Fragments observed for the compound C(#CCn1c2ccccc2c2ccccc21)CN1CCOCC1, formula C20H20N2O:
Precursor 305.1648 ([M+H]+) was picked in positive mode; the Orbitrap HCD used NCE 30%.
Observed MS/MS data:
86.060 ; intensité 6 C4H8NO+
100.076 ; intensité 10 C5H10NO+
108.081 ; intensité 11 C7H10N+
138.091 ; intensité 14 C8H12NO+
217.089 ; intensité 6 C16H11N+
218.097 ; intensité 100 C16H12N+
220.112 ; intensité 6 C16H14N+
305.165 ; intensité 22 C20H21N2O+
